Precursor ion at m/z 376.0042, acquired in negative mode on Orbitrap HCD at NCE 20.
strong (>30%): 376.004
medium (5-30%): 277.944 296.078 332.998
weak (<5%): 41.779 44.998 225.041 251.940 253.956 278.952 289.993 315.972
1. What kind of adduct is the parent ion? [M-H]-
2. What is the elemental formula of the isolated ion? C14H11BrN5O3-
3. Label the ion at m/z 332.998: C13H10BrN4O2-
4. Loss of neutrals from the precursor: CHNO (isocyanic acid) to 332.998; BrH (hydrogen bromide) to 296.078
5. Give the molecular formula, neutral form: C14H12BrN5O3
6. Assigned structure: O=C1CCC(c2noc(-c3cc(Br)cc4[nH]c(=O)[nH]c34)n2)CN1
